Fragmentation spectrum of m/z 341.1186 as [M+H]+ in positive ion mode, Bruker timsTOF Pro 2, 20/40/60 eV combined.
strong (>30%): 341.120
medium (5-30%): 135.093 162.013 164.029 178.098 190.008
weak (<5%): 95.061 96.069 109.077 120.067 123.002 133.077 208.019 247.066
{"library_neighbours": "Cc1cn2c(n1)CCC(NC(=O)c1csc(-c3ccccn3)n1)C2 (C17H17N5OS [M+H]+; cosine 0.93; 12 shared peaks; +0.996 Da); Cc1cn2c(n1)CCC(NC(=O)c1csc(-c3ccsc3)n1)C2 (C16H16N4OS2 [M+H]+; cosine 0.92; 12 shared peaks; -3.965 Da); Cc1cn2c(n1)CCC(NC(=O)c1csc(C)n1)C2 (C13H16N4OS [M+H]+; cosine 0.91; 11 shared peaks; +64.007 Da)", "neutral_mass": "340.1106", "candidate_formulas": "C16H16N6OS (+2.0 ppm), C7H20Cl2F2N8O (+2.4 ppm), C11H22FN4O3PS (-6.2 ppm), C16H13FN6O2 (+8.6 ppm), C15H15F3N4O2 (-10.0 ppm); 82 CHNOPSFCl formulas within 10 ppm", "formula": "C16H16N6OS", "smiles": "Cc1cn2c(n1)CCC(NC(=O)c1csc(-c3ncccn3)n1)C2"}
